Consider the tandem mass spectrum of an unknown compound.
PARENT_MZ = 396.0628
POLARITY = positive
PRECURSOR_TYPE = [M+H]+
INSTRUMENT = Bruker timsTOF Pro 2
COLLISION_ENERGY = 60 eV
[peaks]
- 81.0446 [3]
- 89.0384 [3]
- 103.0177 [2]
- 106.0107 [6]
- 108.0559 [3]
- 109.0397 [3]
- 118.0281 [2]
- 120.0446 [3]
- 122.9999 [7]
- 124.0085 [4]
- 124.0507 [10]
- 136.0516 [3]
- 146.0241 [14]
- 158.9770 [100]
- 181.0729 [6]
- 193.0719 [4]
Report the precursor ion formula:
C16H16Cl2N5O3+
Formula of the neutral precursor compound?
C16H15Cl2N5O3
Translate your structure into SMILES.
Cn1c(=O)n(C)c(=O)c2c1ncn2CC(=O)NCc1ccc(Cl)cc1Cl
